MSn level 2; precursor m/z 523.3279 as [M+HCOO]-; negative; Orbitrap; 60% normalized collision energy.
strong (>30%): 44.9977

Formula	C28H46O6
Groups	ketone; alcohol; steroid-type tetracycle
Smiles	CC(C)C(C)CC(O)C(C)(O)C1CCC2(O)C3=CC(=O)C4CC(O)C(O)CC4(C)C3CCC12C
Main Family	Polyporaceae
